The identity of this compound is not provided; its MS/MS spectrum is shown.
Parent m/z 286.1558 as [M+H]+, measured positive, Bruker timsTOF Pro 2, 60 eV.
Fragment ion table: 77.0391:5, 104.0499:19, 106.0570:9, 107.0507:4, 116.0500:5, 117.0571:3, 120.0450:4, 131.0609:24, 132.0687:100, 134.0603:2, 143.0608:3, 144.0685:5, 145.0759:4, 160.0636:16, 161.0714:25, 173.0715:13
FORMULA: C16H19N3O2
SMILES: O=C(COc1cccc(-n2ccnc2)c1)NCC1CCC1
